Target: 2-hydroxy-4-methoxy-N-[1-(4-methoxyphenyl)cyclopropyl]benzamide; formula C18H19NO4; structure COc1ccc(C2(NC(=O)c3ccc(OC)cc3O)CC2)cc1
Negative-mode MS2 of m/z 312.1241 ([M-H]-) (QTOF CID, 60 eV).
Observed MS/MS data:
Dominant: [108.0223 / 118.0302 / 146.0613]
Intermediate: [80.0275 / 91.0199 / 135.0088 / 144.0461 / 236.0724]
